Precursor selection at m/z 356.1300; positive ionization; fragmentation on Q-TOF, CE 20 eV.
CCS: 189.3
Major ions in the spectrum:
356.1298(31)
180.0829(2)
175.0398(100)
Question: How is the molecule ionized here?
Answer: [M+H]+
Question: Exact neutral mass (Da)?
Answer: 355.1220
Question: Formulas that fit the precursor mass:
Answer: C20H18FNO4 (+2.1 ppm), C12H20ClF6N3 (-6.4 ppm), C13H27ClN3O2PS (-6.4 ppm), C14H23ClFNO6 (+8.3 ppm); 78 CHNOPSFCl formulas within 10 ppm
Question: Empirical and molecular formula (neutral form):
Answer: C20H18FNO4
Question: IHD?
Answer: 12
Question: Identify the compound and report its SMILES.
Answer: O=C(O)c1cc2cc(CN3CCC(Oc4cccc(F)c4)C3)ccc2o1
